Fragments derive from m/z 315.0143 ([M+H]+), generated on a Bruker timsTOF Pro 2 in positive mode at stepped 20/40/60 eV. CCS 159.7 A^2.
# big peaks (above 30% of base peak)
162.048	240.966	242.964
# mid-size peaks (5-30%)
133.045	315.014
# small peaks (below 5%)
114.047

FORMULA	C12H12BrFN2O2
SMILES	CN1C(=O)NC2CC1(C)Oc1c(F)cc(Br)cc12
NAME	4-bromo-6-fluoro-9,10-dimethyl-8-oxa-10,12-diazatricyclo[7.3.1.0,2,7]trideca-2,4,6-trien-11-one
